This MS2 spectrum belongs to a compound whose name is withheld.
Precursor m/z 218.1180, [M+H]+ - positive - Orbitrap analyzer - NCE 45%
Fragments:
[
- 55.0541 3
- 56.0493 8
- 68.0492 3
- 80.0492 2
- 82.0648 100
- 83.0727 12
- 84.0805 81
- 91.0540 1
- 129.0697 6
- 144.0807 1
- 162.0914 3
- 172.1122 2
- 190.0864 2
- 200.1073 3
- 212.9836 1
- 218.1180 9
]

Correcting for [M+H]+, the parent compound comes out at 218.1180 - 1.0073 = 217.1107 Da.
A 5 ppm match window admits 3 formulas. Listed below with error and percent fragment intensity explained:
C6H15N7S -1.1 ppm, 92%
C13H15NO2 +2.0 ppm, 99%
C10H16FNO3 -3.2 ppm, 92%
Discriminating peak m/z 129.0697: C13H15NO2 explains as C10H9+; C6H15N7S has no candidate.
Of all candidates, C13H15NO2 explains the product ions best (+2.0 ppm, RDBE 7).
Major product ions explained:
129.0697 C10H9+, loss of C3H7NO2
84.0805 C5H10N+, loss of C8H6O2; tetrahydropyridinium (piperidine type)
83.0727 C5H9N+, loss of C8H7O2
82.0648 C5H8N+, loss of C8H8O2
68.0492 C4H6N+, loss of C9H10O2
56.0493 C3H6N+, loss of C10H10O2
Candidate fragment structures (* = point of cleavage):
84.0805 *C1CCCCN1*
83.0727 *C1CCCCN1*
82.0648 *C1CCCCN1*
Pathway, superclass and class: Alkaloids; Lysine alkaloids; Quinolizidine alkaloids
Which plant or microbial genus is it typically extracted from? Flueggea
With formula C13H15NO2, the structure that explains the spectrum is O=C1C=C2C=CC3CC2(O1)C1CCCCN31.
